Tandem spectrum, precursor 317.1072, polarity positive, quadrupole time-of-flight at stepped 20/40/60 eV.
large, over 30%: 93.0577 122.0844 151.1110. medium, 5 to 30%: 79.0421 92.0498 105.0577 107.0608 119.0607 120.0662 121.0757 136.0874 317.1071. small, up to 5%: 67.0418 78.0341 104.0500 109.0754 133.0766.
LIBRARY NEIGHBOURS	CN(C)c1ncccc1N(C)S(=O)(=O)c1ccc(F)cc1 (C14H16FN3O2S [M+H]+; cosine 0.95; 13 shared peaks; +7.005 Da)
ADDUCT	[M+H]+
CANDIDATE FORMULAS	C15H13F5N2 (+0.1 ppm), C15H16N4O2S (+1.7 ppm), C12H20ClF3N2S (+3.6 ppm), C7H15ClF2N8O2 (+7.8 ppm), C8H21N4O5PS (+9.2 ppm); 61 CHNOPSFCl formulas within 10 ppm
FORMULA	C15H16N4O2S
GROUPS	nitrile, sulfonamide, benzene ring, pyridine
SMILES	CN(C)c1ncccc1N(C)S(=O)(=O)c1ccc(C#N)cc1
NAME	4-cyano-N-[2-(dimethylamino)pyridin-3-yl]-N-methylbenzene-1-sulfonamide
